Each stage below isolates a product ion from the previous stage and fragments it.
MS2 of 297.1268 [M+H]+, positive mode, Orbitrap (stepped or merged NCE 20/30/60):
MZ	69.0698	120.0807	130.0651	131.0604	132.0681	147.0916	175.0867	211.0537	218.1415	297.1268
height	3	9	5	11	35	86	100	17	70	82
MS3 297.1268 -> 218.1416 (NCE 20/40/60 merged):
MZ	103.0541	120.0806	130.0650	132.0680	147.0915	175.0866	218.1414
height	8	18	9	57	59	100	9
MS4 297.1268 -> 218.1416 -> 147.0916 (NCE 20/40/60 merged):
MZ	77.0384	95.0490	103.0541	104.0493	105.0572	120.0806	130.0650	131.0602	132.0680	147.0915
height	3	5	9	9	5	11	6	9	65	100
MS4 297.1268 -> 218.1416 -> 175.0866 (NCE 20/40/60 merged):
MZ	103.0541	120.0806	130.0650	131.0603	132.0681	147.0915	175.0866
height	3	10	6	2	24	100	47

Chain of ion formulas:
C14H21N2O3S+ -(CH3O2S)-> C13H18N2O+ -(C4H7O)-> C9H11N2+
C14H21N2O3S+ -(CH3O2S)-> C13H18N2O+ -(C3H7)-> C10H11N2O+
Question: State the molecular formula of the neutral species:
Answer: C14H20N2O3S
Question: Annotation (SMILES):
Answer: Cc1cccc(C2=NC(C(C)C)CO2)c1NS(C)(=O)=O
